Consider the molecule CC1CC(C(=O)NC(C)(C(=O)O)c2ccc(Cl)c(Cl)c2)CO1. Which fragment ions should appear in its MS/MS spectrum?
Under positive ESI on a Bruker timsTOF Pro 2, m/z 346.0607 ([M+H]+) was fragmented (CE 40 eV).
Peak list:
HIGH (30-100%): 83.049 [C5H7O+]; 170.977 [C8H5Cl2+]; 188.004 [C8H8Cl2N+]. MID (5-30%): 85.065 [C5H9O+]; 113.060 [C6H9O2+]; 188.988 [C8H7Cl2O+]; 216.983. LOW (0-5%): 67.054 [C5H7+].
Collision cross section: 177.5
